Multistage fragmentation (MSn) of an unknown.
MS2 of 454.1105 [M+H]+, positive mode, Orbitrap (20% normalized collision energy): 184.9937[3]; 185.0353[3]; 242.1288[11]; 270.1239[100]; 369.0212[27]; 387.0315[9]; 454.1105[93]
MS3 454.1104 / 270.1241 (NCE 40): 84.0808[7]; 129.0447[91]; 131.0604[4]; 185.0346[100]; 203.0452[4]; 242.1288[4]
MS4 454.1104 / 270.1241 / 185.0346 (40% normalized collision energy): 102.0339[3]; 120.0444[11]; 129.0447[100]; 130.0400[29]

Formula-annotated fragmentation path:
C22H21ClN5O2S+, minus C7H5ClN2S gives C15H16N3O2+, minus C5H11N gives C10H5N2O2+
Formula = C22H20ClN5O2S
Class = Indazoles
Smiles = O=C(Cn1nc(C(=O)N2CCCCC2)c2ccccc21)Nc1nc2ccc(Cl)cc2s1
Name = N~1~-(6-CHLORO-1,3-BENZOTHIAZOL-2-YL)-2-[3-(PIPERIDINOCARBONYL)-1H-INDAZOL-1-YL]ACETAMIDE
